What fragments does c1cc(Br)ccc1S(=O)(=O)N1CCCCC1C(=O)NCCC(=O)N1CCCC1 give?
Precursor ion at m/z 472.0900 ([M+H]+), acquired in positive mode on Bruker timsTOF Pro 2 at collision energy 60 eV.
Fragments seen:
strong (>30%): 154.950 [C6H4Br+] 218.911 [C6H4BrO2S+] 301.985 [C11H13BrNO2S+]
medium (5-30%): 126.092 [C7H12NO+] 182.957
